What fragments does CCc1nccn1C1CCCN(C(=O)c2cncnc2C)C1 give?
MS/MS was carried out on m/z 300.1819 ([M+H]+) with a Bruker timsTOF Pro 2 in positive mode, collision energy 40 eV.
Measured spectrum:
mz,intensity
66.034,39
84.081,29
93.045,149
97.076,30
121.040,999
204.113,78
